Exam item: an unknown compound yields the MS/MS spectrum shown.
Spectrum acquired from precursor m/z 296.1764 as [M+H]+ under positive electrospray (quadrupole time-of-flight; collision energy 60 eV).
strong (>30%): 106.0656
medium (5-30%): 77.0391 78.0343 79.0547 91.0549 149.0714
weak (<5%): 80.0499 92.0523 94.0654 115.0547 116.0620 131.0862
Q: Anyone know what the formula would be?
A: C18H21N3O
Q: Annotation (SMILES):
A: Cc1ccncc1CNC(=O)NCC1CC1c1ccccc1
Q: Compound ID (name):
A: 1-[(4-methylpyridin-3-yl)methyl]-3-{[(1R,2R)-2-phenylcyclopropyl]methyl}urea
